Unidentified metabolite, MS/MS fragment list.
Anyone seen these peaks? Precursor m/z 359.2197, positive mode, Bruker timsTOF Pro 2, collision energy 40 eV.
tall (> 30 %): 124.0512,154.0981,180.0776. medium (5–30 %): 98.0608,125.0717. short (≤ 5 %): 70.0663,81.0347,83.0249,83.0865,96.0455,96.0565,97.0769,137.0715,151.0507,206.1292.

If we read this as [M+H]+, the neutral should be 359.2197 - 1.0073 = 358.2124 Da.
Accurate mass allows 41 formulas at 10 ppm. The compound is C18H26N6O2 (+2.0 ppm, 9 rings plus double bonds).
Peak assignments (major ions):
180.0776 C8H10N3O2+, loss of C10H17N3
154.0981 C7H12N3O+, loss of C11H15N3O
137.0715 C7H9N2O+, loss of C11H18N4O
125.0717 C6H9N2O+, loss of C12H18N4O
124.0512 C5H6N3O+, loss of C13H21N3O
98.0608 C5H8NO+, loss of C13H19N5O
Match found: C18H26N6O2 / C1CCCC(n2cc(C)c(NC(=O)N3CCC(c4nc(C)no4)C3)n2)C1
